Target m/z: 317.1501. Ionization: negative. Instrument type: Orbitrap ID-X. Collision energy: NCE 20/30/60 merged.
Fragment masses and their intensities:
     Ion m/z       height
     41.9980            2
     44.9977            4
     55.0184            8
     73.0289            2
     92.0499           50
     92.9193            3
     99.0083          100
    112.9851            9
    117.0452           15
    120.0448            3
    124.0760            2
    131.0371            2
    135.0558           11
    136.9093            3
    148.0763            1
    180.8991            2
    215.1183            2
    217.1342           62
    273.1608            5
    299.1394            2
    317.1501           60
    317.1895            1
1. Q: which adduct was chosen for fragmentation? [M-H]-
2. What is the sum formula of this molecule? C17H22N2O4
3. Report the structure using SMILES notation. O=C(O)CCC(=O)Nc1ccccc1C(=O)N1CCCCCC1
